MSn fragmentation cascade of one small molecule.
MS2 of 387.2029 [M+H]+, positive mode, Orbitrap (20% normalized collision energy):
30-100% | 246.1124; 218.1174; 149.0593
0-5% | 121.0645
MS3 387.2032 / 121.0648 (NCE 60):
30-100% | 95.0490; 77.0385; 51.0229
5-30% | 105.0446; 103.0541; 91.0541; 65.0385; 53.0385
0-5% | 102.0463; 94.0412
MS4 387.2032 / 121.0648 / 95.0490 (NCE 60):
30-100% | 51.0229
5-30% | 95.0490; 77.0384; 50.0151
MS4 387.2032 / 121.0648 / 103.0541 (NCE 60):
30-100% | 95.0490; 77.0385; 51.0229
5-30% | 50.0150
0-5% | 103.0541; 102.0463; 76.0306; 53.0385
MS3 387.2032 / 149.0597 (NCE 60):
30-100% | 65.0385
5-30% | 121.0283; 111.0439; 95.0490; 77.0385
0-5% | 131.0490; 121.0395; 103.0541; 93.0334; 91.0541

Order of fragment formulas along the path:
C20H27N4O4+, minus C12H18N4O3 gives C8H9O+, minus C2H2 gives C6H7O+
C20H27N4O4+, minus C12H18N4O3 gives C8H9O+, minus H2O gives C8H7+
C20H27N4O4+, minus C11H18N4O2 gives C9H9O2+
- What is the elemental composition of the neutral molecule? C20H26N4O4
- Propose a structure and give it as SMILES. CCOc1ccccc1C(=O)N1CCCC1C(=O)Nc1cnn(CCOC)c1
